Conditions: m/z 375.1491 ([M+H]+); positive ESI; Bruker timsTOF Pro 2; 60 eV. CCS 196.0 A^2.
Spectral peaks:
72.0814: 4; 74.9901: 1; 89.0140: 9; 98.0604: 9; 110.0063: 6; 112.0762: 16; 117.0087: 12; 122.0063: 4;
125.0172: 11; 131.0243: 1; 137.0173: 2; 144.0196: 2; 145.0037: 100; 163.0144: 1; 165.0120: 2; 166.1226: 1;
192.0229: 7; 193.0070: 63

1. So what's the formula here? C18H22N4O3S
2. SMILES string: CSc1[nH]c(=O)c(C(=O)NC2CCC(C(=O)N3CCCC3)C2)cc1C#N
